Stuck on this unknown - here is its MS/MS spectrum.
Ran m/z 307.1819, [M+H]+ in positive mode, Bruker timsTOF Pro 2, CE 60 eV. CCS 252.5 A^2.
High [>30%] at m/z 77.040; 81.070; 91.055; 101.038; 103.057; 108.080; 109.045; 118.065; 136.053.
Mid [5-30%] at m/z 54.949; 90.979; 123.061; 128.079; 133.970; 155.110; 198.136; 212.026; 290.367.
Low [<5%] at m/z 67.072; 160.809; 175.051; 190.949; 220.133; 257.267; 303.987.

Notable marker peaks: 109.045 = fluorobenzyl
Neutral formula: C17H23FN2O2
Ring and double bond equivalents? 7
Functional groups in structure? amide, primary amine, benzene ring, morpholine, aryl fluoride
Translate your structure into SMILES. NC1CCCC(C(=O)N2CCOC(c3cccc(F)c3)C2)C1
Compound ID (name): 3-[2-(3-fluorophenyl)morpholine-4-carbonyl]cyclohexan-1-amine
